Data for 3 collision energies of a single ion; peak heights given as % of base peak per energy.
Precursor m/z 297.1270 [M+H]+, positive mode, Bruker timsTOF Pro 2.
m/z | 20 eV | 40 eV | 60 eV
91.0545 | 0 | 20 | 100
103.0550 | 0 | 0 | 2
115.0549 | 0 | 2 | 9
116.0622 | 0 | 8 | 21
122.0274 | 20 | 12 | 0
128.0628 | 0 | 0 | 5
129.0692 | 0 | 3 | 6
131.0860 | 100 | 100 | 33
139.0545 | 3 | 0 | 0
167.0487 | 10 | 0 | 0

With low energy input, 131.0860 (C10H11+) is the prominent product ion; with high energy input, 91.0545 (C7H7+) is.
Fragments	167.0487 C4H11N2O3S+, 131.0860 C10H11+, 122.0274 C3H8NO2S+, 116.0622 C9H8+, 91.0545 C7H7+
Formula	C14H20N2O3S
Name	2-methanesulfonamido-N-(2-methyl-2,3-dihydro-1H-inden-1-yl)propanamide
Smiles	CC(NS(C)(=O)=O)C(=O)NC1c2ccccc2CC1C
